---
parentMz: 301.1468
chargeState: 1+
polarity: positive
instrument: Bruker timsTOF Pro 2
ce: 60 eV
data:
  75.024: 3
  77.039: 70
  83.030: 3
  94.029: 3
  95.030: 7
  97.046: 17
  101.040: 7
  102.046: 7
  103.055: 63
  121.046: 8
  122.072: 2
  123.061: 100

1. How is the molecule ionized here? [M+H]+
2. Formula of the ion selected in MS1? C16H18FN4O+
3. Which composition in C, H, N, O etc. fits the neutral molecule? C16H17FN4O
4. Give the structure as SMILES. [nH]1c(CCNCc2cc(F)ccc2C)nnc1-c1ccco1
